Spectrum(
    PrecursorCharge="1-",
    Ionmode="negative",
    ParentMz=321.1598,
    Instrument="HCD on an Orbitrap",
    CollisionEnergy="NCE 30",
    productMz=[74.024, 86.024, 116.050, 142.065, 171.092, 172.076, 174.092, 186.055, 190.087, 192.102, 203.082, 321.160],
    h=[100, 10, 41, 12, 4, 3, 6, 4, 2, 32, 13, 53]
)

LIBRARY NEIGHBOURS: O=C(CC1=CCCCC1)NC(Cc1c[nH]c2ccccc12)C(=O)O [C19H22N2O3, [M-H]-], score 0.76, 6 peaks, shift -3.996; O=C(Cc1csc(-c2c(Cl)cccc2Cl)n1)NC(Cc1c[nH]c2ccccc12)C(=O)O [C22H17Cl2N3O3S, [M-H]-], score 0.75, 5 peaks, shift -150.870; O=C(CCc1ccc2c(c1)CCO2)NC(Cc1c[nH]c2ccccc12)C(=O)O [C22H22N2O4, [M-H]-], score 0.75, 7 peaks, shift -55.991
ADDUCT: [M-H]-
CANDIDATE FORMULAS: C15H23ClN6 (-0.6 ppm), C13H19FN8O (+1.5 ppm), C12H23F5N2O2 (-2.8 ppm), C20H22N2O2 (-3.3 ppm), C13H27N2O5P (+4.1 ppm); 14 CHNOPSFCl formulas within 5 ppm
FORMULA: C20H22N2O2
PRECURSOR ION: C20H21N2O2-
FRAGMENTS: 203.082 C11H11N2O2-, 192.102 C11H14NO2-, 142.065 C10H8N-, 116.050 C8H6N-, 74.024 C2H4NO2-
DIAGNOSTIC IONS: 74.024 = glycinate
NAME: N-(2-phenylpropyl)tryptophan
SMILES: CC(CNC(Cc1c[nH]c2ccccc12)C(=O)O)c1ccccc1
